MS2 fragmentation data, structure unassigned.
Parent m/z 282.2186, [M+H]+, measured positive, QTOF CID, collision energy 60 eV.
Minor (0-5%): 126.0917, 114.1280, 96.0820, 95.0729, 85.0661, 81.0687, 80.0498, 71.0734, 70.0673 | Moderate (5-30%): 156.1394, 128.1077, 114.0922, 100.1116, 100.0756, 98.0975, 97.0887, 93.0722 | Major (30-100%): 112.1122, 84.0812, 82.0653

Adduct [M+H]+ -> M = 282.2186 - 1.0073 = 281.2113 Da
Considering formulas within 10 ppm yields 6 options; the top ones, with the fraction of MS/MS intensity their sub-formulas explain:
C12H28FN3O3 -0.5 ppm, 8%
C8H27N9S +1.1 ppm, 64%
C15H27N3O2 +3.5 ppm, 96%
C8H24FN9O +9.0 ppm, 76%
C10H25F2N7 -9.3 ppm, 64%
The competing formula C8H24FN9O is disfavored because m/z 156.1394, explained by C15H27N3O2 as C9H18NO+, is not a subformula ion of it.
We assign C15H27N3O2, which fits the MS/MS peaks best (+3.5 ppm; RDBE = 4).
Interpretation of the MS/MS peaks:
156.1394 C9H18NO+, loss of C6H10N2O
128.1077 C7H14NO+, loss of C8H14N2O
112.1122 C7H14N+, loss of C8H14N2O2
98.0975 C6H12N+, loss of C9H16N2O2
97.0887 C6H11N+, loss of C9H17N2O2
84.0812 C5H10N+, loss of C10H18N2O2
82.0653 C5H8N+, loss of C10H20N2O2
Matched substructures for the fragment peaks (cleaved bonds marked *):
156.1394 *CN1CCCOC(C(C)C)C1
ID: CC(C)C1CN(Cc2noc(C(C)(C)C)n2)CCCO1  FORMULA: C15H27N3O2
